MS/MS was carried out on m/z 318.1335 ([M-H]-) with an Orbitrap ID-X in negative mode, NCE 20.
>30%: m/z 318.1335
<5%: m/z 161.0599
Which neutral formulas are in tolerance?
C8H20F3N7OS (+1.8 ppm), C17H21NO5 (-3.7 ppm), C21H21NS (+4.1 ppm), C13H22F5NS (+4.6 ppm), C9H23ClFN5O4 (-4.6 ppm); 18 CHNOPSFCl formulas within 5 ppm
What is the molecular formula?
C17H21NO5
Molecular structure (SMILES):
CCOCCCN1C(=O)C(O)=C(C(C)=O)C1c1ccc(O)cc1
